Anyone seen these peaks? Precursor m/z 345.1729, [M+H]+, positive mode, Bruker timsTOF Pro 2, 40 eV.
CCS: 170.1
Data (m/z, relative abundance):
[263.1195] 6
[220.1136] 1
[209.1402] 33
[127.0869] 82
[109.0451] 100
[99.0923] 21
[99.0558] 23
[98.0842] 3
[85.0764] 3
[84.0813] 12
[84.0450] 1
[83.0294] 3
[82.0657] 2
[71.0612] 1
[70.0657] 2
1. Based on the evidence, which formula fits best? C18H21FN4O2
2. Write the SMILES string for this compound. O=C(Cc1cccc(F)c1)N1CCCN(c2nc(C3CC3)no2)CC1
